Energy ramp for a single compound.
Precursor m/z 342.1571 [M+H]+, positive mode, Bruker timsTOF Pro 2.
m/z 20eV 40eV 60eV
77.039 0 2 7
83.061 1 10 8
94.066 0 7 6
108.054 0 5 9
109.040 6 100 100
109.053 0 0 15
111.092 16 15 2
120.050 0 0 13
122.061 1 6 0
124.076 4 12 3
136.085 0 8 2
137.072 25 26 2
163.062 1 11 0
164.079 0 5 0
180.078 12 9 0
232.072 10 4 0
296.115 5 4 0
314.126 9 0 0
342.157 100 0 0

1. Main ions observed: 163.062 C7H7N4O+; 124.076 C7H10NO+; 111.092 C6H11N2+; 83.061 C4H7N2+
2. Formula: C17H19N5O3
3. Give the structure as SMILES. CCn1nc(C)cc1-c1nc(CC(=O)Nc2ccccc2OC)no1
